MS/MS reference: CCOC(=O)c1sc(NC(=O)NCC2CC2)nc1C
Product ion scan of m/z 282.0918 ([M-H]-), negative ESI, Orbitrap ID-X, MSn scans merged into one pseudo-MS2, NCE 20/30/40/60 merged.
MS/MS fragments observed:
58.9960 6
69.9756 6
83.9912 4
97.9704 4
111.0021 35 C4H3N2S-
138.9968 63 C5H3N2OS-
144.0121 3 C5H6NO2S-
185.0383 100 C7H9N2O2S-
282.0912 16 C12H16N3O3S-
